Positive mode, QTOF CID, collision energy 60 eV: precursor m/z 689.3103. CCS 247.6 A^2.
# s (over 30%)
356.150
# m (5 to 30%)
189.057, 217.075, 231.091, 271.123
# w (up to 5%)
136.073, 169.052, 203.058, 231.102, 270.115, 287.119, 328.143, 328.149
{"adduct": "[2M+Na]+", "neutral_mass": "333.1601", "formula": "C16H20FN5O2", "smiles": "O=C(CN1CCC(O)(Cn2ccnn2)C1)NCc1ccccc1F", "name": "N-[(2-fluorophenyl)methyl]-2-{3-hydroxy-3-[(1H-1,2,3-triazol-1-yl)methyl]pyrrolidin-1-yl}acetamide"}
